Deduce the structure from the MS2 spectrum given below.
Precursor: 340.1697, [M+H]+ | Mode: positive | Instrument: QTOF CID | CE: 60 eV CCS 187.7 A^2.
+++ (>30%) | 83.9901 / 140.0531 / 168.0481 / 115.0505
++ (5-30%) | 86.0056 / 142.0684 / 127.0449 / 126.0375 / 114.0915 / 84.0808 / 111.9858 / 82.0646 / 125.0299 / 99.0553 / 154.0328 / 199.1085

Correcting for [M+H]+, the parent compound comes out at 340.1697 - 1.0073 = 339.1624 Da.
10 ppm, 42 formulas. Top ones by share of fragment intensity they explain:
C11H20F3N7O2 -1.9 ppm, 96%
C16H25N3O3S +2.2 ppm, 100%
C10H26N7O2PS +5.3 ppm, 100%
C9H22FN9O2S +6.8 ppm, 100%
Equal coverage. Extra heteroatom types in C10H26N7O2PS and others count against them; C16H25N3O3S stands (+2.2 ppm, RDBE 6).
Assign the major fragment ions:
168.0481 C8H10NOS+, loss of C8H16N2O2
140.0531 C7H10NS+, loss of C9H16N2O3
115.0505 C4H7N2O2+, loss of C12H19NOS
86.0056 C3H4NS+, loss of C13H22N2O3
83.9901 C3H2NS+, loss of C13H24N2O3
Fragmentation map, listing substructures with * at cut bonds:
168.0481 *C(=O)c1cnc(C(C)(C)C)s1
140.0531 *c1cnc(C(C)(C)C)s1
86.0056 *c1cnc(*)s1
83.9901 *c1cnc(*)s1
Formula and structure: C16H25N3O3S; CN(CC(=O)N1CCC(O)CC1)C(=O)c1cnc(C(C)(C)C)s1
